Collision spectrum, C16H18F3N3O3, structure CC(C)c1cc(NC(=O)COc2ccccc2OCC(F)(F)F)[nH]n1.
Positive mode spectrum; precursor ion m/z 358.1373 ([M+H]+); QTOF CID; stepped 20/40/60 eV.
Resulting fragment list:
mass_to_charge = [84.056,96.056,110.072,121.029,122.036,122.072,123.080,124.051,125.095,138.103,166.098,205.047,256.108,330.143,340.127,358.138]
I = [0.02,0.10,0.56,0.04,0.09,0.05,0.06,0.07,0.69,0.19,0.23,0.05,0.03,0.02,0.05,1.00]
assignment = ["C3H6N3+","C4H6N3+","C5H8N3+","C7H5O2+","","","C8H11O+","C5H6N3O+","","C7H12N3+","","C9H8F3O2+","C14H14N3O2+","C15H19F3N3O2+","C16H17F3N3O2+","C16H19F3N3O3+"]
Collision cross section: 178.9
